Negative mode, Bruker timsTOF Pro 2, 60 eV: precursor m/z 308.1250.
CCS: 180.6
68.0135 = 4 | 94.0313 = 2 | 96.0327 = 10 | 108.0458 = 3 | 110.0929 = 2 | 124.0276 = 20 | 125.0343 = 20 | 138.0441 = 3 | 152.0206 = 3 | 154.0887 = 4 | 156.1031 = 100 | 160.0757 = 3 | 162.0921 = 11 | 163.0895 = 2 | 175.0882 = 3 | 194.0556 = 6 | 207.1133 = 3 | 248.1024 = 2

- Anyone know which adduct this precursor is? [M-H]-
- Give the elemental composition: C14H19N3O5
- Major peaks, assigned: 156.1031 C8H14NO2-, 125.0343 C5H5N2O2-, 124.0276 C5H4N2O2-, 96.0327 C4H4N2O-, 68.0135 C3H2NO-
- Substructure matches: carboxylic acid, amide, piperidine, pyrimidine
- Which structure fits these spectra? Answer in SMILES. Cn1c(=O)[nH]cc(C(=O)N2CCCC(CCC(=O)O)C2)c1=O
- Any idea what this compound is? 3-[1-(3-methyl-2,4-dioxo-1,2,3,4-tetrahydropyrimidine-5-carbonyl)piperidin-3-yl]propanoic acid
